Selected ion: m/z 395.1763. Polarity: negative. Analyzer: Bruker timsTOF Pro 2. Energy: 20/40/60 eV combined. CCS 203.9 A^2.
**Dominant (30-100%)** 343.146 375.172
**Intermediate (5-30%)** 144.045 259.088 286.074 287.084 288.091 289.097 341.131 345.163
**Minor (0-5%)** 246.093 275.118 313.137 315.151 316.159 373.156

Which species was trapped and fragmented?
[M-H]-
Formula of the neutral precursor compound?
C23H25FN2O3
Fragment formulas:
375.172 C23H23N2O3-, 343.146 C22H19N2O2-, 289.097 C18H13N2O2-, 288.091 C18H12N2O2-, 144.045 C9H6NO-
Structure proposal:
COC(C)(C(=O)Nc1ccc2c(c1)CCC(=O)N2CC1CC1)c1ccccc1F
